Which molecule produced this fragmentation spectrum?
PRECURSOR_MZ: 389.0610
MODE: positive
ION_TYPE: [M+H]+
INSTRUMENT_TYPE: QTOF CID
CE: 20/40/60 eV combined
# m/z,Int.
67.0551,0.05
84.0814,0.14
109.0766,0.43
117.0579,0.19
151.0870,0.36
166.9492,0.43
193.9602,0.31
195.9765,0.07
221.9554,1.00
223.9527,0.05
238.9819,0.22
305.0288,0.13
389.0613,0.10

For [M+H]+ the neutral molecule weighs 389.0610 - 1.0073 = 388.0537.
Allowing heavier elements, C17H17BrN4O2 fits at +0.6 ppm (RDBE 11).
Subformula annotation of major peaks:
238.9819 C9H8BrN2O+, loss of C8H10N2O
221.9554 C9H5BrNO+, loss of C8H13N3O
193.9602 C8H5BrN+, loss of C9H13N3O2
151.0870 C8H11N2O+, loss of C9H7BrN2O
117.0579 C8H7N+, loss of C9H11BrN3O2
109.0766 C6H9N2+, loss of C11H9BrN2O2
84.0814 C5H10N+, loss of C12H8BrN3O2
Substructure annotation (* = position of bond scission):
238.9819 *NC(=O)c1cc2ccc(Br)cc2[nH]1
221.9554 *C(=O)c1cc2ccc(Br)cc2[nH]1
193.9602 *c1cc2ccc(Br)cc2[nH]1
151.0870 *C1(c2noc(C)n2)CCCC1
Best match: 6-bromo-N-[1-(5-methyl-1,2,4-oxadiazol-3-yl)cyclopentyl]-1H-indole-2-carboxamide (C17H17BrN4O2), SMILES Cc1nc(C2(NC(=O)c3cc4ccc(Br)cc4[nH]3)CCCC2)no1
